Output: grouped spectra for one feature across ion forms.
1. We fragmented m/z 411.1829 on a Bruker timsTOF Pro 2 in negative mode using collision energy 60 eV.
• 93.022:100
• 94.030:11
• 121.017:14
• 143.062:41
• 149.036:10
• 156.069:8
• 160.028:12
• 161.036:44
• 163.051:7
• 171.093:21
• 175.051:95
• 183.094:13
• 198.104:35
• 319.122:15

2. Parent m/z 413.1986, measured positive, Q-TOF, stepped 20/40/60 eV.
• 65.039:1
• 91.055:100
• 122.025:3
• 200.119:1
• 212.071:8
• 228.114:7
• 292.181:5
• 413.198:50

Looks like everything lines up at 412.1902 from 411.1829 as [M-H]-, 412.1913 from 413.1986 as [M+H]+ neutral.
formula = C25H24N4O2
fragments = from the [M-H]- precursor, 198.104 C12H12N3-, 175.051 C9H7N2O2-, 171.093 C11H11N2-, 161.036 C8H5N2O2-, 143.062 C9H7N2-
smiles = O=C(c1ccc(OCc2ccccc2)nc1)N1CCC(c2nc3ccccc3[nH]2)CC1
